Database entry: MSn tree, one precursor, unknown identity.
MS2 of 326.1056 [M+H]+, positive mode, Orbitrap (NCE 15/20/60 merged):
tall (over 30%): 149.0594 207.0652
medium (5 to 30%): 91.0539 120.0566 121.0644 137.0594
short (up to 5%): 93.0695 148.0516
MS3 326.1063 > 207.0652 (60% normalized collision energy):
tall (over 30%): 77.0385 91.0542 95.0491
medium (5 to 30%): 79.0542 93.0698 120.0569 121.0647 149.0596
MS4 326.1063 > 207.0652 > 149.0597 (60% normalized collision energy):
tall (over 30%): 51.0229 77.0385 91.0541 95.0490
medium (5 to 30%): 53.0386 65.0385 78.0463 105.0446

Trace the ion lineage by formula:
C15H20NO5S+ -(C4H9NOS)-> C11H11O4+ -(C2H2O2)-> C9H9O2+
Formula	C15H19NO5S
Smiles	Cc1cc(C(=O)N2CC[S+]([O-])CC2)cc(C)c1OCC(=O)O
